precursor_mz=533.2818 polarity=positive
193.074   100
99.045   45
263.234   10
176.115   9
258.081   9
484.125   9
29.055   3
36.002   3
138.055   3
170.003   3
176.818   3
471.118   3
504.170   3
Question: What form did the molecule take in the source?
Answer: [2M+H]+
Question: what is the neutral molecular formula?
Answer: C12H18N4O3
Question: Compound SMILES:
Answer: CC(C)(C)n1cnc(C(=O)NCC2(C(=O)O)CC2)n1
Question: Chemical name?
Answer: 1-{[(1-tert-butyl-1H-1,2,4-triazol-3-yl)formamido]methyl}cyclopropane-1-carboxylic acid
Question: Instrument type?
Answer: Bruker timsTOF Pro 2
Question: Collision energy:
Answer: 60 eV
Question: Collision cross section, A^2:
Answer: 224.4
